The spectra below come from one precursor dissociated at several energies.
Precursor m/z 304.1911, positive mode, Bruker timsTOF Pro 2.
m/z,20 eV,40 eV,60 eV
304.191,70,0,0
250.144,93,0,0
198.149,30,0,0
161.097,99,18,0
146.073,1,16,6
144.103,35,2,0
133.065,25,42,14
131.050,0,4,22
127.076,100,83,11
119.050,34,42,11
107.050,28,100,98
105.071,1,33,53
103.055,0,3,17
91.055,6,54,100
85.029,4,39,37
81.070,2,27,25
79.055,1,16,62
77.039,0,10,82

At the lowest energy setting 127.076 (C7H11O2+) is the base peak; at the highest, 91.055 (C7H7+) is.
Q: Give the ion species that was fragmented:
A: [M+H]+
Q: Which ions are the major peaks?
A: 250.144 C14H20NO3+, 161.097 C11H13O+, 146.073 C10H10O+, 144.103 C7H14NO2+, 133.065 C9H9O+, 131.050 C9H7O+, 127.076 C7H11O2+, 119.050 C8H7O+
Q: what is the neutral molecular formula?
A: C18H25NO3
Q: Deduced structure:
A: C1COC(CCC(=O)NCc2ccccc2OCC2CC2)C1
Q: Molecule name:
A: N-{[2-(cyclopropylmethoxy)phenyl]methyl}-3-(oxolan-2-yl)propanamide
